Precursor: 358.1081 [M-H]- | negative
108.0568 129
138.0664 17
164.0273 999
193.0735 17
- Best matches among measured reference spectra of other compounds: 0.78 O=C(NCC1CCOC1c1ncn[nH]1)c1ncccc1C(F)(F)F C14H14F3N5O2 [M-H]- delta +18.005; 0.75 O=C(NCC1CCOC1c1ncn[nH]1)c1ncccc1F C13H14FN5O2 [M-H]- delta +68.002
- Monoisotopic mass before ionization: 359.1149
- Possible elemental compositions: C22H17NO4 (-1.1 ppm), C17H18ClN5O2 (+1.3 ppm), C14H19ClFN5O3 (-1.9 ppm); 88 CHNOPSFCl formulas within 10 ppm
- What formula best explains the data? C17H18ClN5O2
- Which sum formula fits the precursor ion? C17H17ClN5O2-
- Fragment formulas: 164.0273 C9H7ClN-, 108.0568 C5H6N3-
- Substructures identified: amide; benzene ring; indole; aryl chloride
- Translate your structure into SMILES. Cn1c(C(=O)NCC2CCOC2c2ncn[nH]2)c(Cl)c2ccccc21
- MS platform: Bruker timsTOF Pro 2
- Collision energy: 40 eV
- CCS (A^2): 183.3
